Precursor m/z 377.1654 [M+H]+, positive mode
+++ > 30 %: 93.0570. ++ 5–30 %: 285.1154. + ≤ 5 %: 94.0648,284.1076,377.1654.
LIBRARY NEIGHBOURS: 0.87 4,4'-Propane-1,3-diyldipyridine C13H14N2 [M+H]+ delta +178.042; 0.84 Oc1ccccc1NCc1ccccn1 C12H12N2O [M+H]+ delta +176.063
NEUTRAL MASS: 376.1576
CANDIDATE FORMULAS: C26H20N2O (+1.5 ppm), C16H21FN8S (-3.4 ppm), C15H28ClF3N2OS (+4.9 ppm), C11H24F3N6O3P (-4.9 ppm), C21H20F4N2 (+5.0 ppm); 51 CHNOPSFCl formulas within 5 ppm
FORMULA: C26H20N2O
FRAGMENTS: 285.1154 C20H15NO+, 284.1076 C20H14NO+, 93.0570 C6H7N+
CLASS: Anthracenes
SMILES: O=C1c2ccccc2C(Cc2ccncc2)(Cc2ccncc2)c2ccccc21
INSTRUMENT: Orbitrap ID-X
COLLISION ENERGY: NCE 30
